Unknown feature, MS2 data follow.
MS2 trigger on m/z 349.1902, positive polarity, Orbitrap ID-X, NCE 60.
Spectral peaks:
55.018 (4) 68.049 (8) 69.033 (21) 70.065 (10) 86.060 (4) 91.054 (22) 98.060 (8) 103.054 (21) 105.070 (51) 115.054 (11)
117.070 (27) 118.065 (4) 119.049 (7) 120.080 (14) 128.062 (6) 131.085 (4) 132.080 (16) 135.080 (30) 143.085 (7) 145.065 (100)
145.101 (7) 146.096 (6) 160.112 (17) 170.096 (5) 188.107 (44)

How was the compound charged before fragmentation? [M+H]+. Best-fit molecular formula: C22H24N2O2. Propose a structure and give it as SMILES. O=C(NCc1ccc(CN2CCCC2=O)cc1)c1cccc2c1CCC2.
